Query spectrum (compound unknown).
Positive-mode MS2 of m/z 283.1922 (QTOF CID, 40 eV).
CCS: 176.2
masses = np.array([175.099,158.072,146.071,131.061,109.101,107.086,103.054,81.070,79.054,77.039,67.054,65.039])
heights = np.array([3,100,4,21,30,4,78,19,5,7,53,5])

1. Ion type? [M+H]+
2. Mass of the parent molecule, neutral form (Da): 282.1844
3. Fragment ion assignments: 158.072 C9H8N3+, 109.101 C8H13+, 67.054 C5H7+
4. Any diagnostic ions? 77.039 = phenyl
5. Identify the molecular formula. C17H22N4
6. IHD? 9
7. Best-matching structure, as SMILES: c1ccc(-n2cnc(CNC3CCC4(CC3)CC4)n2)cc1
